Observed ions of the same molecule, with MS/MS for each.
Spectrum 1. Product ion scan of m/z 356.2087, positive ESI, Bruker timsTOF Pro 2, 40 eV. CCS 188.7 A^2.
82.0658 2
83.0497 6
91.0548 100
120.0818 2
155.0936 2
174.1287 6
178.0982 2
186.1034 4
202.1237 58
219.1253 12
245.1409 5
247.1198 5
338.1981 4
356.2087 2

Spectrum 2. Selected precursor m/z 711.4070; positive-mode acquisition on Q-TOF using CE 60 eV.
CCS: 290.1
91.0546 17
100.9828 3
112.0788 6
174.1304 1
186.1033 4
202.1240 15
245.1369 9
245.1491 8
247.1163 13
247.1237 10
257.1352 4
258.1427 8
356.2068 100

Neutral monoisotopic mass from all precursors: 355.2014 from 356.2087 as [M+H]+; 355.1999 from 711.4070 as [2M+H]+.
Formula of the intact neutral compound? C19H25N5O2
Identify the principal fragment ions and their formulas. from the [2M+H]+ precursor, 356.2068 C19H26N5O2+; 202.1240 C13H16NO+; 91.0546 C7H7+
Compound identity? (3S,4S)-1-benzyl-4-methyl-N-{1-[(methylcarbamoyl)methyl]-1H-pyrazol-4-yl}pyrrolidine-3-carboxamide
Structural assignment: CNC(=O)Cn1cc(NC(=O)C2CN(Cc3ccccc3)CC2C)cn1
